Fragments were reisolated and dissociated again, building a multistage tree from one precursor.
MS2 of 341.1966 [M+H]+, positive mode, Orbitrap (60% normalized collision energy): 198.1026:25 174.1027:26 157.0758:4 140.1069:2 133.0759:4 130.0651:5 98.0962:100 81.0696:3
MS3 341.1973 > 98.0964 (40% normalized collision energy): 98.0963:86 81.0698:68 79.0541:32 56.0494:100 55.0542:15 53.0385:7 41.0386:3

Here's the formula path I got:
C19H25N4O2+ -(C13H13N3O2)-> C6H12N+
formula: C19H24N4O2
smiles: CC(=O)NC1(C(=O)Nc2cc(C)n(-c3ccccc3)n2)CCCCC1
name: 1-acetamido-N-(5-methyl-1-phenyl-1H-pyrazol-3-yl)cyclohexane-1-carboxamide
